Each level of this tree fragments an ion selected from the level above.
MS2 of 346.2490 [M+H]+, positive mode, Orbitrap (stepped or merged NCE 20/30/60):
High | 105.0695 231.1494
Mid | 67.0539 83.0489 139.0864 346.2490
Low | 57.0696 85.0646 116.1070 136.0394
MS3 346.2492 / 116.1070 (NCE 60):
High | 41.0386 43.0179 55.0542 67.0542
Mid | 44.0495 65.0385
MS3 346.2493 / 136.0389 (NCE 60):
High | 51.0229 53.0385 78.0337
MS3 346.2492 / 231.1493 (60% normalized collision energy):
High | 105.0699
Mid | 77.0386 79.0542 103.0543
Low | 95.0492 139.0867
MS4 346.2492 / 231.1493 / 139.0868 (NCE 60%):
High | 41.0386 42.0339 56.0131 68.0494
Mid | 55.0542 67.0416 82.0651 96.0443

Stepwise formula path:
C20H32N3O2+, minus C14H18N2O gives C6H14NO+
C20H32N3O2+, minus C13H26N2 gives C7H6NO2+
C20H32N3O2+, minus C6H13NO gives C14H19N2O+, minus C7H8 gives C7H11N2O+
formula	C20H31N3O2
smiles	CN(C(=O)NCC1CCN(CCc2ccccc2)C1)C1CCOCC1
